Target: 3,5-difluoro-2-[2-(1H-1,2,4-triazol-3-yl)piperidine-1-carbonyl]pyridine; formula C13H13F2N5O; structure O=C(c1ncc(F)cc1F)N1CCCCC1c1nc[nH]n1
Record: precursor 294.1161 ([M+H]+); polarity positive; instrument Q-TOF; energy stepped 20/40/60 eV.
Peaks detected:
picco 84.082 int. 0.18 (C5H10N+) / picco 108.056 int. 0.10 / picco 114.016 int. 0.83 (C5H2F2N+) / picco 120.056 int. 0.05 / picco 124.087 int. 0.04 (C6H10N3+) / picco 132.026 int. 0.05 / picco 136.088 int. 0.50 / picco 142.011 int. 0.50 (C6H2F2NO+) / picco 171.037 int. 0.05 (C7H5F2N2O+) / picco 211.043 int. 0.04 / picco 211.068 int. 0.05 (C10H9F2N2O+) / picco 225.059 int. 0.05 / picco 225.084 int. 0.25 (C11H11F2N2O+) / picco 276.106 int. 0.10 (C13H12F2N5+) / picco 294.116 int. 1.00 (C13H14F2N5O+).
